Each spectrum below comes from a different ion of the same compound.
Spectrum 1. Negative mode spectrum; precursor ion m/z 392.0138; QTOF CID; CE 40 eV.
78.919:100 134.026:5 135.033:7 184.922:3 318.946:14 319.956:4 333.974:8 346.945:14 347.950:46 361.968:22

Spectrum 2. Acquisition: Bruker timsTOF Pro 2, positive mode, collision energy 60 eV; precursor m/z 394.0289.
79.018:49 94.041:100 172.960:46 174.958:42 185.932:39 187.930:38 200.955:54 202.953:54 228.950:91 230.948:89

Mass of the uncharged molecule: 393.0211 from 392.0138 as [M-H]-, 393.0216 from 394.0289 as [M+H]+.
Neutral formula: C17H16BrNO5
Write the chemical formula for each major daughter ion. from the [M-H]- precursor, 361.968 C15H9BrNO5-, 347.950 C14H7BrNO5-, 346.945 C14H6BrNO5-, 333.974 C14H9BrNO4-, 78.919 Br-
Structure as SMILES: CCOc1c(Br)cc(C(=O)Nc2ccc3c(c2)OCO3)cc1OC
